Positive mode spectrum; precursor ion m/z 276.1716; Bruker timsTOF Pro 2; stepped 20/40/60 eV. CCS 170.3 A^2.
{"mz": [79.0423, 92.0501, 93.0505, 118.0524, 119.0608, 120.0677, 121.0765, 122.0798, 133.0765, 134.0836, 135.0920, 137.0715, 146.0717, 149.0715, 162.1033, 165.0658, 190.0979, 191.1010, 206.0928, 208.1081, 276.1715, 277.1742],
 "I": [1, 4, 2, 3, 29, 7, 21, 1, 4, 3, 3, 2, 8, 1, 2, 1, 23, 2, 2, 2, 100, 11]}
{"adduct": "[M+H]+", "formula": "C15H21N3O2", "groups": "amide, morpholine, pyrimidine", "smiles": "CCC1(C)COCCN1C(=O)c1ccnc(C2CC2)n1"}
